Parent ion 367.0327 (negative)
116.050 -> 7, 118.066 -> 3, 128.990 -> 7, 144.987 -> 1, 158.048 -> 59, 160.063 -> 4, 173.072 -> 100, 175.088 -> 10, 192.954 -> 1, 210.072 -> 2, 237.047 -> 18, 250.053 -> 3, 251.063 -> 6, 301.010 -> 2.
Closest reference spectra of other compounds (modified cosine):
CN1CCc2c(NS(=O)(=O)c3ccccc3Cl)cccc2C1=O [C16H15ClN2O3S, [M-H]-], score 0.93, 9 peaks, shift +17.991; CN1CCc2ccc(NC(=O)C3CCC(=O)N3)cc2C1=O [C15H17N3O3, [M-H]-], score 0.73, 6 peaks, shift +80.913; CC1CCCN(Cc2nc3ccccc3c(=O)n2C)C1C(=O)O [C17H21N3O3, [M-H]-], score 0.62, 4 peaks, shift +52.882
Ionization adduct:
[M-H]-
Molecular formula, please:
C16H14ClFN2O3S
Give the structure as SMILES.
CN1CCc2c(NS(=O)(=O)c3cc(F)ccc3Cl)cccc2C1=O
Instrument:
Bruker timsTOF Pro 2
CE:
60 eV
Collision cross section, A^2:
178.1
